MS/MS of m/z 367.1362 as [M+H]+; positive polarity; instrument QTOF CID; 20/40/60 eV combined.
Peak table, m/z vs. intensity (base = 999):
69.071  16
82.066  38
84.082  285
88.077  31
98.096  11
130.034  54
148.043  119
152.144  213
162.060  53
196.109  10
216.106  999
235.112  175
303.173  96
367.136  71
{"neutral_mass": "366.1283", "fragments": "235.112 C9H19N2O3S+; 216.106 C10H18NO2S+; 84.082 C5H10N+", "formula": "C14H26N2O5S2", "groups": "sulfonamide, piperidine, morpholine", "name": "4-{[1-(2-cyclopropylethanesulfonyl)piperidin-3-yl]sulfonyl}morpholine", "smiles": "O=S(=O)(CCC1CC1)N1CCCC(S(=O)(=O)N2CCOCC2)C1"}
